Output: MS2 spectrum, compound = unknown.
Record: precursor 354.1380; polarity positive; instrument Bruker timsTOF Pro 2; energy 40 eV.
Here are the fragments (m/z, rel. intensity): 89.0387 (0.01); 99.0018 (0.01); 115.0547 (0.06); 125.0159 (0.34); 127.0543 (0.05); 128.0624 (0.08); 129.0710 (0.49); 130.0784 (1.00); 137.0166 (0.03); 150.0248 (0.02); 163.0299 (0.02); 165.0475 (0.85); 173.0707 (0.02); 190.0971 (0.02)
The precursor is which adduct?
[M+H]+
Chemical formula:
C20H20ClN3O
Identify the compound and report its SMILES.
n12cccc(C)c1nc(CNC(c1ccc(Cl)cc1)C1CC1)cc2=O
Common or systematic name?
2-({[(4-chlorophenyl)(cyclopropyl)methyl]amino}methyl)-9-methyl-4H-pyrido[1,2-a]pyrimidin-4-one
